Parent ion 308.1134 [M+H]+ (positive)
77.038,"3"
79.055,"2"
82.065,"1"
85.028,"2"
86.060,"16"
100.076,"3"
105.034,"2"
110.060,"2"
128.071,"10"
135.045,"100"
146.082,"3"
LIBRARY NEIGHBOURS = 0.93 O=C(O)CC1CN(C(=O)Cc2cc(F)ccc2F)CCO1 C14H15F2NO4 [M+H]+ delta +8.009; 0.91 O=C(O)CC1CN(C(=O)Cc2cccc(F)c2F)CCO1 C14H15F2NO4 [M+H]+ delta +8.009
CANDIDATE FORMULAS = C13H17ClF3N3 (-0.6 ppm), C15H17NO6 (+1.7 ppm), C8H20ClF2N5OS (+5.2 ppm), C10H17F4NO5 (+6.0 ppm), C15H18ClN3O2 (-8.6 ppm); 37 CHNOPSFCl formulas within 10 ppm
FORMULA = C15H17NO6
GROUPS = carboxylic acid, amide, benzene ring, morpholine
SMILES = O=C(O)CC1CN(C(=O)Cc2ccc3c(c2)OCO3)CCO1
INSTRUMENT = Bruker timsTOF Pro 2
COLLISION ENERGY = 40 eV
CCS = 169.9
